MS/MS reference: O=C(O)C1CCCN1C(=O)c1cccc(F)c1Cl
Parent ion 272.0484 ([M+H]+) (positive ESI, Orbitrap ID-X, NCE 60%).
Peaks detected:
156.9850 | 100 = C7H3ClFO+; 147.0006 | 8; 70.0648 | 6 = C4H8N+; 155.0006 | 6;
111.0238 | 4; 128.9901 | 4 = C6H3ClF+; 108.9837 | 3 = C6H2Cl+
